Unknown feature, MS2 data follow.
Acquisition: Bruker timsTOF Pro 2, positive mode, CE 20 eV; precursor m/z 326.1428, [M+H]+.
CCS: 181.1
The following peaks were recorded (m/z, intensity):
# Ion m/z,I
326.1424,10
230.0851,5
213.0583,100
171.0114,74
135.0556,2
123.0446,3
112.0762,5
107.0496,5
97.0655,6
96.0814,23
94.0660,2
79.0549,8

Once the [M+H]+ adduct is accounted for, M = 326.1428 - 1.0073 = 325.1355 Da.
Filtering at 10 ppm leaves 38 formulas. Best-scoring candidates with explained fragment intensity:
C14H17F2N5O2 +1.5 ppm, 100%
C16H23NO4S +2.3 ppm, 99%
C17H16FN5O +5.0 ppm, 100%
Fragments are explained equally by C16H23NO4S and C14H17F2N5O2; identified formula C16H23NO4S (+2.3 ppm, RDBE 6).
Reading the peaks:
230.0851 C10H16NO3S+, loss of C6H8O
213.0583 C10H13O3S+, loss of C6H11NO
171.0114 C7H7O3S+, loss of C9H17NO
112.0762 C6H10NO+, loss of C10H14O3S
107.0496 C7H7O+, loss of C9H17NO3S
97.0655 C6H9O+, loss of C10H15NO3S
96.0814 C6H10N+, loss of C10H14O4S
79.0549 C6H7+, loss of C10H17NO4S
Hence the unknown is Cc1cc(S(=O)(=O)N2CC3C(CO)C3C2)ccc1OC(C)C, corresponding to C16H23NO4S.
